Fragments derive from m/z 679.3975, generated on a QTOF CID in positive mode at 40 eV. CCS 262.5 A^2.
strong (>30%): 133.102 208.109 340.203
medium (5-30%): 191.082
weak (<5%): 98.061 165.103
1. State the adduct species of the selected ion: [2M+H]+
2. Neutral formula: C20H25N3O2
3. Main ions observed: 340.203 C20H26N3O2+, 208.109 C10H14N3O2+, 191.082 C10H11N2O2+, 165.103 C9H13N2O+, 133.102 C10H13+
4. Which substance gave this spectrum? N-[1-(2,3-dimethylphenyl)ethyl]-5-(pyrrolidine-1-carbonyl)-1H-pyrrole-3-carboxamide
5. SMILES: Cc1cccc(C(C)NC(=O)c2c[nH]c(C(=O)N3CCCC3)c2)c1C
